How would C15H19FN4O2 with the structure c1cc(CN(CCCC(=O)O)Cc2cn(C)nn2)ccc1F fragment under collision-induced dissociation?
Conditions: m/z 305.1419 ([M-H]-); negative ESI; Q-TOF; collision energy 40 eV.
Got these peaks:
-----
85.031	0.02
95.031	1.00
109.044	0.02
109.046	0.09
189.083	0.03
192.084	0.03
210.092	0.12
210.096	0.03
-----
CCS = 173.8
